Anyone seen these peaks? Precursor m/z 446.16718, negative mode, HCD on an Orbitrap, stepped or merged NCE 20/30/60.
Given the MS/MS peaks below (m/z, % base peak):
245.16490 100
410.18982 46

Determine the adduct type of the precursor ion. [M+Cl]-
Monoisotopic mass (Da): 411.1980
Annotate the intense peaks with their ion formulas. 410.18982 C23H28N3O2S-; 245.16490 C15H21N2O-
Which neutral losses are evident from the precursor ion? ClH (hydrogen chloride) to 410.18982
Formula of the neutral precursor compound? C23H29N3O2S
Candidate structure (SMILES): CSc1cccc(NC(=O)N2CCCC(C)(C(=O)NCc3ccc(C)cc3)C2)c1
Any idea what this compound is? 3-METHYL-N3-[(4-METHYLPHENYL)METHYL]-N1-[3-(METHYLSULFANYL)PHENYL]PIPERIDINE-1,3-DICARBOXAMIDE
